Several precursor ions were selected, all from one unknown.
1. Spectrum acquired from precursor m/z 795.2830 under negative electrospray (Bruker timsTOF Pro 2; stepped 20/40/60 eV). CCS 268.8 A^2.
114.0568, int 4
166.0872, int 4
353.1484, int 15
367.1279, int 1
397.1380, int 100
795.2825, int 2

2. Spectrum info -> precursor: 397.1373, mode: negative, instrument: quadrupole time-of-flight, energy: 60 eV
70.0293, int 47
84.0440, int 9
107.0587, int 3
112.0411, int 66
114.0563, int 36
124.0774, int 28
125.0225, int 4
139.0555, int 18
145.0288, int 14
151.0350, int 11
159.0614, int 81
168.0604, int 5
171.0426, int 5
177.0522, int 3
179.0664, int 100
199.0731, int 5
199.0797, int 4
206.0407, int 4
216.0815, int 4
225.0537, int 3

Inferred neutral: 398.1451 from 795.2830 as [2M-H]-, 398.1446 from 397.1373 as [M-H]-
Formula	C19H21F3N2O4
Fragments	from the [M-H]- precursor, 179.0664 C11H9F2-, 151.0350 C9H5F2-, 114.0563 C5H8NO2-, 84.0440 C4H6NO-, 70.0293 C3H4NO-
Smiles	CN1C(=O)CCC(C(=O)N2CCC(C(=O)O)C2)C1c1ccc(C(F)(F)F)cc1
Name	1-{1-methyl-6-oxo-2-[4-(trifluoromethyl)phenyl]piperidine-3-carbonyl}pyrrolidine-3-carboxylic acid
